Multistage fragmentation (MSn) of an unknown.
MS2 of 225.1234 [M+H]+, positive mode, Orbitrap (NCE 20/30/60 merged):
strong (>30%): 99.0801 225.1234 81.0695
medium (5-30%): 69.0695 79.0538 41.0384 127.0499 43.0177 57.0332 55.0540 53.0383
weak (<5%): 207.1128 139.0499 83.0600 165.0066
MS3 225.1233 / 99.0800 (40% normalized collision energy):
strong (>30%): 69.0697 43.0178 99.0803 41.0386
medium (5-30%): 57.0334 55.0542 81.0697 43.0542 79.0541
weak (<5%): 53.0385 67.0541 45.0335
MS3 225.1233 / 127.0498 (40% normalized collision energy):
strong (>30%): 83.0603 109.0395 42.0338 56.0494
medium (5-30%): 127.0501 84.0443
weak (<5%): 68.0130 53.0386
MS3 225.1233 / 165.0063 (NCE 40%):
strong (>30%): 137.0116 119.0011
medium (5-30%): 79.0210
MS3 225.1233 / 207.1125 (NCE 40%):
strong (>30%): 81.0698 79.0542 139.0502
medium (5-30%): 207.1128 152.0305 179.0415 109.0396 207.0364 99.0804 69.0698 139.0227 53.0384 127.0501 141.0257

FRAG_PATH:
C11H17N2O3+, minus C5H6N2O2 gives C6H11O+
C11H17N2O3+, minus C6H10O gives C5H7N2O2+
C11H17N2O3+, minus H2O gives C11H15N2O2+
Neutral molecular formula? C11H16N2O3. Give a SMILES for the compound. Cc1c(C(=O)O)cnn1CC1CCOCC1.
